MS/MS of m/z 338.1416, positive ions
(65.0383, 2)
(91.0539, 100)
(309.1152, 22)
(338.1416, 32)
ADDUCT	[M+H]+
FORMULA	C20H20ClN3
FRAGMENTS	309.1152 C19H18ClN2+; 91.0539 C7H7+
SMILES	Clc1ccc(-c2nn(Cc3ccccc3)c3c2CCNCC3)cc1
INSTRUMENT	Orbitrap ID-X
COLLISION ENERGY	NCE 15/20/60 merged
